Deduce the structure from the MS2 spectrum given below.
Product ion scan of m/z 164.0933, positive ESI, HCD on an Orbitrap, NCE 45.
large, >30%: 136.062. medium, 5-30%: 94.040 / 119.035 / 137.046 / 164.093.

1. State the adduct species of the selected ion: [M+H]+
2. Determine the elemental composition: C7H9N5
3. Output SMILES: CCn1cnc2c(N)ncnc21
4. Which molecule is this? 9-Ethyladenine
